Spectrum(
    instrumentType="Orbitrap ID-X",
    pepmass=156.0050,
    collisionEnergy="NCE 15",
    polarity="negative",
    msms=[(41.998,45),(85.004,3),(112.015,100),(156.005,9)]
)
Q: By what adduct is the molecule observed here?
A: [M-H]-
Q: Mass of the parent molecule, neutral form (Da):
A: 157.0124
Q: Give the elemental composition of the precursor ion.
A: C4H2N3O4-
Q: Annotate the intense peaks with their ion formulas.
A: 112.015 C3H2N3O2-, 41.998 CNO-
Q: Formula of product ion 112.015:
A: C3H2N3O2-
Q: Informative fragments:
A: 41.998 = cyanate
Q: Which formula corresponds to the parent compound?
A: C4H3N3O4
Q: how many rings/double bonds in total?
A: 5
Q: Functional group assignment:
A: carboxylic acid
Q: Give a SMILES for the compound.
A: O=C(O)c1nc(=O)[nH]c(=O)[nH]1
Q: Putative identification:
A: Oxonic Acid
